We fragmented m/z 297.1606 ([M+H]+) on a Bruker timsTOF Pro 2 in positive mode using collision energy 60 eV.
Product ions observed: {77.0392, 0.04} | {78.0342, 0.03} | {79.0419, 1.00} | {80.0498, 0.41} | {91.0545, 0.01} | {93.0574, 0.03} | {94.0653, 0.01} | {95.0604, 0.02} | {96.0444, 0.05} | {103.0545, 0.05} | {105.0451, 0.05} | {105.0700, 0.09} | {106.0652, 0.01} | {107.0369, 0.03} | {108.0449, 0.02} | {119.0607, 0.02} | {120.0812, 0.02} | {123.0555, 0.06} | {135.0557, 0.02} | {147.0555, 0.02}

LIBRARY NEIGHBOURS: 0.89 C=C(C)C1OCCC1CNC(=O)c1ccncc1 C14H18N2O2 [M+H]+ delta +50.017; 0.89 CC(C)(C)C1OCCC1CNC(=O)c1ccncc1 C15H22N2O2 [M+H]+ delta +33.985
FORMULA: C18H20N2O2
SMILES: O=C(c1ccncc1)N(CCc1ccccc1)C1CCOC1
NAME: N-(oxolan-3-yl)-N-(2-phenylethyl)pyridine-4-carboxamide
